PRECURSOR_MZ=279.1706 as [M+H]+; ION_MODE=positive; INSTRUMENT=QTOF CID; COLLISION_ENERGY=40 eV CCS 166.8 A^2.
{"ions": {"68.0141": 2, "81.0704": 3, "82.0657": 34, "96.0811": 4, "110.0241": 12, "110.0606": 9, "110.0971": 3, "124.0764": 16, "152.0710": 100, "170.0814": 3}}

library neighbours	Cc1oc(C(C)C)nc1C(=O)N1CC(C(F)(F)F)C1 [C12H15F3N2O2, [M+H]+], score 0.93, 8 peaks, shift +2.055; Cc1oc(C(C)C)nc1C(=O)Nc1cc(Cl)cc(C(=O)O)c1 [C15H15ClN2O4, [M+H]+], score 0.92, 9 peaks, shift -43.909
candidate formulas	C15H22N2O3 (+1.0 ppm), C12H23FN2O4 (-3.1 ppm), C10H23ClN6O (+4.1 ppm), C8H19FN8O2 (+6.6 ppm), C13H21F3N2O (+9.8 ppm); 13 CHNOPSFCl formulas within 10 ppm
formula	C15H22N2O3
fragments	152.0710 C8H10NO2+; 124.0764 C7H10NO+; 82.0657 C5H8N+
smiles	C1CC2CN(C(=O)c3nc(C(C)C)oc3C)CC2C1O
